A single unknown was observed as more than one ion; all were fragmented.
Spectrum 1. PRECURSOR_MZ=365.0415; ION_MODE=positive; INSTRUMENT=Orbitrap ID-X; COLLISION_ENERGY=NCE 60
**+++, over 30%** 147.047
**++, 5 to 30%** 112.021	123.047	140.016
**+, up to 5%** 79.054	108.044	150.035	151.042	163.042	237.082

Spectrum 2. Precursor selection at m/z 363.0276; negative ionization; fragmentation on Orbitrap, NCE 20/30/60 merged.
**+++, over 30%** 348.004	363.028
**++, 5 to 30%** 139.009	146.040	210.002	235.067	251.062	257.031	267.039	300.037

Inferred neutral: 364.0342 from 365.0415 as [M+H]+, 364.0349 from 363.0276 as [M-H]-
- Which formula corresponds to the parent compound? C16H13FN2O3S2
- Which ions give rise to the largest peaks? from the [M+H]+ precursor, 140.016 C6H6NOS+, 112.021 C5H6NS+
- Annotated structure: C[S+]([O-])c1cccc(NS(=O)(=O)c2ccc(F)c3ncccc23)c1
